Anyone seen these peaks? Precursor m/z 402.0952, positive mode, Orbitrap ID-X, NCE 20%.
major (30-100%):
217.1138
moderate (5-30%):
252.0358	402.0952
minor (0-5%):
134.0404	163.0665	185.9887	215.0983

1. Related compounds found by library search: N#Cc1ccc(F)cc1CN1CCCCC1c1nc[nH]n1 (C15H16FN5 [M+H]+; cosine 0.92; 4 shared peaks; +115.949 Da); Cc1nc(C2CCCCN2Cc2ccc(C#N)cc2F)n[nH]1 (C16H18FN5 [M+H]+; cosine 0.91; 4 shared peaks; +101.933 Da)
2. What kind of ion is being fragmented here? [M+H]+
3. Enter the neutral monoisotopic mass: 401.0877
4. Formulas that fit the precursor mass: C9H22Cl2FN5O7 (-0.3 ppm), C19H17ClFN5S (+0.5 ppm), C10H23Cl2F2N5O3S (+3.1 ppm), C11H15F4N7O3S (-3.5 ppm); 93 CHNOPSFCl formulas within 5 ppm
5. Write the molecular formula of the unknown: C19H17ClFN5S
6. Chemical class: Organoheterocyclic compounds > Piperidines > Benzylpiperidines
7. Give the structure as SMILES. N#Cc1cc(CN2CCC(Nc3ncnc4sc(Cl)cc34)CC2)ccc1F
